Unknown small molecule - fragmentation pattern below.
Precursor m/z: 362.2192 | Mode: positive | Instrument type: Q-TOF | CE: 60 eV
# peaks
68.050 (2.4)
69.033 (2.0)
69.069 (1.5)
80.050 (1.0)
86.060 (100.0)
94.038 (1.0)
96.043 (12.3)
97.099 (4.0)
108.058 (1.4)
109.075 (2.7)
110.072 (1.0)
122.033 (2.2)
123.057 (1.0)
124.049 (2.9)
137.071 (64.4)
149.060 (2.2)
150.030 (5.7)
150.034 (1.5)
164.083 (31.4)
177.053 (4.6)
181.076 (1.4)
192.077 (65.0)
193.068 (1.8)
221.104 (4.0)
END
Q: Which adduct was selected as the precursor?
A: [M+H]+
Q: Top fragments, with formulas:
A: 192.077 C9H10N3O2+; 150.030 C6H4N3O2+; 97.099 C7H13+; 96.043 C5H6NO+; 86.060 C4H8NO+
Q: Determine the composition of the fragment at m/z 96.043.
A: C5H6NO+
Q: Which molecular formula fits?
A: C18H27N5O3
Q: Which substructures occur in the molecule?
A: amide, imidazole, pyrimidine
Q: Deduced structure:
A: Cn1c(=O)c2c(ncn2CCCC(=O)NC2CCCCCC2)n(C)c1=O
Q: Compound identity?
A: N-cycloheptyl-4-(1,3-dimethyl-2,6-dioxo-2,3,6,7-tetrahydro-1H-purin-7-yl)butanamide
